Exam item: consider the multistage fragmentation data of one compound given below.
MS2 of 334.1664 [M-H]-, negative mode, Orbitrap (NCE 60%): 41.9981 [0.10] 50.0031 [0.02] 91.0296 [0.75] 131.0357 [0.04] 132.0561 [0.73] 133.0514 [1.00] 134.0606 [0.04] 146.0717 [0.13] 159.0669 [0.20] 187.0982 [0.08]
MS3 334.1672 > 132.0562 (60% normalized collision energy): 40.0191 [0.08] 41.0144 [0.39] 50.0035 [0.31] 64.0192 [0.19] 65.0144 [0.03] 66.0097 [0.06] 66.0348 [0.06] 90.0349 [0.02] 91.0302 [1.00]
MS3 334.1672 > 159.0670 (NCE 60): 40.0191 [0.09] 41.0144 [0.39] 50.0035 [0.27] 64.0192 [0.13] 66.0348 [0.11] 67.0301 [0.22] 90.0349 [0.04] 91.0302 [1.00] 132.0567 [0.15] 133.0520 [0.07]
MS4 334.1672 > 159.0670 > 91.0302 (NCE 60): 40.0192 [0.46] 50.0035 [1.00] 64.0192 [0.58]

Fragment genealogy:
C19H20N5O- -(C12H14N2O)-> C7H6N3-
C19H20N5O- -(C11H13NO)-> C8H7N4-
1. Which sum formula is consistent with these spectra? C19H21N5O
2. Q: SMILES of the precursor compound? Cc1ccc(C(=O)N2CCC(Nc3ncnn4cccc34)CC2)cc1
